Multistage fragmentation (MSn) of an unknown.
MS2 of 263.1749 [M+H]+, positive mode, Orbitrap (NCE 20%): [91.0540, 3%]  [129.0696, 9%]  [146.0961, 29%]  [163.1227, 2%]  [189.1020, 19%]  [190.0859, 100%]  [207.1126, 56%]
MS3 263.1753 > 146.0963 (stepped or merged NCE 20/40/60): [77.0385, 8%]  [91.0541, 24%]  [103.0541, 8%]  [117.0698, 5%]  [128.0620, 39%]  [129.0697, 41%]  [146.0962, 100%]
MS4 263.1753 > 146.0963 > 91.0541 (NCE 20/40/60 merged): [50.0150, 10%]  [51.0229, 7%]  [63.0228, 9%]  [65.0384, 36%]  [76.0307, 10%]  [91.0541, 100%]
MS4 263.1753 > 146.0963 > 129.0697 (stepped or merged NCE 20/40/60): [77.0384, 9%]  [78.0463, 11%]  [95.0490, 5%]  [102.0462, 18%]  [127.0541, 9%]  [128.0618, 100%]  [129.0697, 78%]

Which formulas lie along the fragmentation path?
C15H23N2O2+ -(C5H11NO2)-> C10H12N+ -(C3H5N)-> C7H7+
C15H23N2O2+ -(C5H11NO2)-> C10H12N+ -(H3N)-> C10H9+
Q: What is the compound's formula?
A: C15H22N2O2
Q: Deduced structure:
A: c1cccc(C2CN(C(=O)OC(C)(C)C)CC2N)c1
Q: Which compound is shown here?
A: tert-butyl (3S,4R)-3-amino-4-phenylpyrrolidine-1-carboxylate
